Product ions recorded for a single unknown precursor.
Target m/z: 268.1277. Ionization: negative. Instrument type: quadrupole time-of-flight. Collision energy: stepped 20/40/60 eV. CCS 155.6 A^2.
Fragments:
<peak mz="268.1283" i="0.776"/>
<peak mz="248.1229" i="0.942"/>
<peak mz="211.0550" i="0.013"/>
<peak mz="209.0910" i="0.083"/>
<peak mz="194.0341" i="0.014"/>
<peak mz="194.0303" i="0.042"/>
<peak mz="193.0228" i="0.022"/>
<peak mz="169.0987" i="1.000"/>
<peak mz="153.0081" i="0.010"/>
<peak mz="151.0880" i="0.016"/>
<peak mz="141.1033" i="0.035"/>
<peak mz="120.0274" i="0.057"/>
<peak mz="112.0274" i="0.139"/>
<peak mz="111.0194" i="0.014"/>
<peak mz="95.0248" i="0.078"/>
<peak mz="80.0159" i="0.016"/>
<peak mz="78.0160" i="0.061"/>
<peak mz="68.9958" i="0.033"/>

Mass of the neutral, [M-H]- basis: 268.1277 + 1.0073 = 269.1350 Da
Of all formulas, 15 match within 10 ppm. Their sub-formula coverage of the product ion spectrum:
C8H15N9O2 +0.4 ppm, 55%
C10H18F3N3O2 -0.5 ppm, 92%
C12H19N3O4 -9.6 ppm, 51%
m/z 248.1229 unexplained by C8H15N9O2; explained by C10H18F3N3O2 as C10H16F2N3O2-.
Scoring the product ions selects C10H18F3N3O2 (mass error -0.5 ppm, RDBE 2).
Given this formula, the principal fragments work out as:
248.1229 C10H16F2N3O2-, loss of hydrogen fluoride (FH)
209.0910 C8H12F3N2O-, loss of C2H5NO
169.0987 C8H13N2O2-, loss of C2H4F3N
120.0274 C4H4F2NO-, loss of C6H13FN2O
112.0274 C4H4N2O2-, loss of C6H13F3N
95.0248 C4H3N2O-, loss of C6H14F3NO
78.0160 C2H2F2N-, loss of C8H15FN2O2
Observed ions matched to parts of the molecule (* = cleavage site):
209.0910 *N(CC(=O)NCC(F)(F)F)C(C)(C)C
169.0987 *C(=O)CN(CC(N)=O)C(C)(C)C
112.0274 *C(=O)CN(*)CC(N)=O
Compound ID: 2-[tert-butyl(carbamoylmethyl)amino]-N-(2,2,2-trifluoroethyl)acetamide; molecular formula C10H18F3N3O2; SMILES CC(C)(C)N(CC(N)=O)CC(=O)NCC(F)(F)F
